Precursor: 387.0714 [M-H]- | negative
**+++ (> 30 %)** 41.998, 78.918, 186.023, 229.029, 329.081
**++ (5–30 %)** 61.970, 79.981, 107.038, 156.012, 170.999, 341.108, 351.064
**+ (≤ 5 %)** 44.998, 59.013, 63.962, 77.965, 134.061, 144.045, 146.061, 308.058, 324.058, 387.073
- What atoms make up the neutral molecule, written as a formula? C19H21BrN2O2
- Propose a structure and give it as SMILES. CC(C)(C(=O)NCc1cc2c([nH]c1=O)CCC2)c1ccccc1Br
- MS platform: Orbitrap ID-X, MSn scans merged into one pseudo-MS2
- Which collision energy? merged NCE 20/30/40/60
